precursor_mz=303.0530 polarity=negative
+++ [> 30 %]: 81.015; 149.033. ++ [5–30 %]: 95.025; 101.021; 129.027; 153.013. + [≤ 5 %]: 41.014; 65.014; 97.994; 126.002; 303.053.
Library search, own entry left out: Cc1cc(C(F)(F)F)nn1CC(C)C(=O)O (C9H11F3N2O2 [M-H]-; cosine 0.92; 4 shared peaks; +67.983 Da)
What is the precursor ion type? [M-H]-
Neutral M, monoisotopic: 304.0606
Elemental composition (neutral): C11H11F3N4OS
Can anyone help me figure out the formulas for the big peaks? 153.013 C6H5N2OS-, 149.033 C5H4F3N2-, 129.027 C5H3F2N2-, 97.994 C3H2N2S-
In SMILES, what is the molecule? Cc1cc(C(F)(F)F)nn1CCC(=O)Nc1nccs1
MS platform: Orbitrap ID-X, MSn scans merged into one pseudo-MS2
Collision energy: merged NCE 20/30/40/60
